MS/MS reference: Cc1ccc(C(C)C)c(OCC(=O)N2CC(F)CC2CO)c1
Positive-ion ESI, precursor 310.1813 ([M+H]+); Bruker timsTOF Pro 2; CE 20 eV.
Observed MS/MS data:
strong (>30%): 268.135 [C14H19FNO3+] 310.182 [C17H25FNO3+]
medium (5-30%): 102.072 [C5H9FN+] 120.083 [C5H11FNO+] 132.083 [C6H11FNO+] 163.113 250.125 [C14H17FNO2+] 292.171 [C17H23FNO2+]
weak (<5%): 121.066 160.077 [C7H11FNO2+] 222.130 [C13H17FNO+]
Collision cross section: 176.8
